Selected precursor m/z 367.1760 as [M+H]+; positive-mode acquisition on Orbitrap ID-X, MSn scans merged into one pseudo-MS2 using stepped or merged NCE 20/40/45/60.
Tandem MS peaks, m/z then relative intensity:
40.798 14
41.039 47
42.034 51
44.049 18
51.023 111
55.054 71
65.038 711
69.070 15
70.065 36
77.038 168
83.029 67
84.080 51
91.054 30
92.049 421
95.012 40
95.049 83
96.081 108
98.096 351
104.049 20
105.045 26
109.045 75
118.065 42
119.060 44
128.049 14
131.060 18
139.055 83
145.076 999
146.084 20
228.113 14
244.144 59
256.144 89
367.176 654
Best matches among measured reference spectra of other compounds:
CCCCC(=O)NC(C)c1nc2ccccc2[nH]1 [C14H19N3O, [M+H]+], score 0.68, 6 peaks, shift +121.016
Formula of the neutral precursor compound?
C20H22N4O3
Which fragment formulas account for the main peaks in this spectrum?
145.076 C9H9N2+; 92.049 C6H6N+; 65.038 C5H5+
The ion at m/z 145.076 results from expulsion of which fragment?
C11H14N2O3
SMILES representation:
O=C(NCc1nc2ccccc2n1CC(=O)N1CCCCC1)c1ccco1
